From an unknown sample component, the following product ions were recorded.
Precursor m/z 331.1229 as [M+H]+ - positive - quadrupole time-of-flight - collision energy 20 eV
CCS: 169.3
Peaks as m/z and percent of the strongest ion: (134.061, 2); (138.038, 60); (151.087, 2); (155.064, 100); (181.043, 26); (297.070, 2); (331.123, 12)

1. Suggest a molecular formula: C16H18N4O2S
2. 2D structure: NC(=O)c1cccc(CNC(=O)NCc2csc(C3CC3)n2)c1
3. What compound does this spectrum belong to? 3-[({[(2-cyclopropyl-1,3-thiazol-4-yl)methyl]carbamoyl}amino)methyl]benzamide
